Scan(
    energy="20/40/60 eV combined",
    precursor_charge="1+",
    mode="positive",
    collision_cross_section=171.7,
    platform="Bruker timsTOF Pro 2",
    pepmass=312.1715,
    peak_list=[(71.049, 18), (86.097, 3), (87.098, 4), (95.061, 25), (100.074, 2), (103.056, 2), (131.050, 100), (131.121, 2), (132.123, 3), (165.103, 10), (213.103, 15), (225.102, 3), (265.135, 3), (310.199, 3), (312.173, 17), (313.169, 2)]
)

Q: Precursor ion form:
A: [M+H]+
Q: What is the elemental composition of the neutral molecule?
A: C18H21N3O2
Q: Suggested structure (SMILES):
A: Cn1cc(C2OCCCC2NCc2coc3ccccc23)cn1
Q: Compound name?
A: (2R,3S)-N-[(1-benzofuran-3-yl)methyl]-2-(1-methyl-1H-pyrazol-4-yl)oxan-3-amine
